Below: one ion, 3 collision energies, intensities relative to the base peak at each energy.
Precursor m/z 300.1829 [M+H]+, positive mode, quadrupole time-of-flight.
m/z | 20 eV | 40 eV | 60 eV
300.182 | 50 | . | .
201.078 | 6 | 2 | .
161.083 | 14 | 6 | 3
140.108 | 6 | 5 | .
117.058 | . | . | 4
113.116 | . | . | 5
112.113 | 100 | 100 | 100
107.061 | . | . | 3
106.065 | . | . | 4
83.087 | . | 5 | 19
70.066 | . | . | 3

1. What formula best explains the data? C16H21N5O
2. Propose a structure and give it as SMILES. CC1CCC(C)N1CC(=O)Nc1c[nH]nc1-c1ccccn1
